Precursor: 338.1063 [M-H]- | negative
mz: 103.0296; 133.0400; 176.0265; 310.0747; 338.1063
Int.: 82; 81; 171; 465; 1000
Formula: C19H18ClN3O
Fragments: 310.0747 C17H13ClN3O-, 176.0265 C10H7ClN-, 133.0400 C7H5N2O-
Neutral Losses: C2H4 (ethylene) to 310.0747
Name: 4-(4-CHLOROPHENYL)-1-ETHYL-N-[(PYRIDIN-3-YL)METHYL]-1H-PYRROLE-2-CARBOXAMIDE
Smiles: CCn1cc(-c2ccc(Cl)cc2)cc1C(=O)NCc1cccnc1
Instrument: Orbitrap ID-X
Collision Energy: 20% (normalized)
